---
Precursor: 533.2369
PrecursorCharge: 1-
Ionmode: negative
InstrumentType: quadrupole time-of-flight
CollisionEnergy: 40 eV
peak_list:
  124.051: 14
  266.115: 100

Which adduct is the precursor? [2M-H]-
What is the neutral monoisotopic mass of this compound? 267.1219
Q: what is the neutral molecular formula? C12H17N3O4
Major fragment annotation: 266.115 C12H16N3O4-; 124.051 C5H6N3O-
Identify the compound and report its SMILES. Cc1cc(C(=O)NCC2(C(=O)O)CCOCC2)n[nH]1
